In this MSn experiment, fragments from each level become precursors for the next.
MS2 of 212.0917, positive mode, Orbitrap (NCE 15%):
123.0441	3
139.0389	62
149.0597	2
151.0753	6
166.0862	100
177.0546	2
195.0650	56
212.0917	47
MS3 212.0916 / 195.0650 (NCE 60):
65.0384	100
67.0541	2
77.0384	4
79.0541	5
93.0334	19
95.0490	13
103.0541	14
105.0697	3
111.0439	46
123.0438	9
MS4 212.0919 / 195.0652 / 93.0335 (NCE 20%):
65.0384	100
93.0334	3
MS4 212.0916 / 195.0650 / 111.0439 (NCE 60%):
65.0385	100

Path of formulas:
C10H14NO4+, minus H3N gives C10H11O4+, minus C4H6O3 gives C6H5O+
C10H14NO4+, minus H3N gives C10H11O4+, minus C4H4O2 gives C6H7O2+
- The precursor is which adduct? [M+H]+
- Elemental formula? C10H13NO4
- Structure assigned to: methyldopa
- Inferred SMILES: CC(N)(Cc1ccc(O)c(O)c1)C(=O)O
